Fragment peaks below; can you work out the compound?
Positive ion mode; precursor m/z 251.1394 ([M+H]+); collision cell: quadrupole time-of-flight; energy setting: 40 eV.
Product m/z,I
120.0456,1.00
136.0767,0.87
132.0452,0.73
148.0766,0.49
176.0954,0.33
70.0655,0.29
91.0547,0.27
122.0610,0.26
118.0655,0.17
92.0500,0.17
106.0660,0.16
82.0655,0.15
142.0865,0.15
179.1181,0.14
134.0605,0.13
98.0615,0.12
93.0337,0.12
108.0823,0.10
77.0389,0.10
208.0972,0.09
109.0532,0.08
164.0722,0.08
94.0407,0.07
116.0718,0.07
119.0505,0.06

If [M+H]+ is correct, the neutral compound is 251.1394 - 1.0073 = 250.1321 Da.
A 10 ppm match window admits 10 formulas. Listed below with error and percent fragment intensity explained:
C13H18N2O3 +1.5 ppm, 99%
C10H19FN2O4 -3.0 ppm, 14%
C8H19ClN6O +4.9 ppm, 23%
C7H19N6O2P +5.6 ppm, 67%
C11H15FN6 -8.4 ppm, 75%
Flag: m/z 120.0456 has no C11H15FN6-derived formula; C13H18N2O3 gives C7H6NO+.
Top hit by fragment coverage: C13H18N2O3 [+1.5 ppm, RDBE 6]
With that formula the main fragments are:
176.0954 C10H12N2O+, loss of C3H7O2
148.0766 C9H10NO+, loss of C4H9NO2
136.0767 C8H10NO+, loss of C5H9NO2
132.0452 C8H6NO+, loss of C5H13NO2
120.0456 C7H6NO+, loss of C6H13NO2
Suggested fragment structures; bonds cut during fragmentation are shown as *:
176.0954 *N1CCN(c2ccccc2O)CC1
Confirmed: COCC(=O)N1CCN(c2ccccc2O)CC1 (C13H18N2O3).
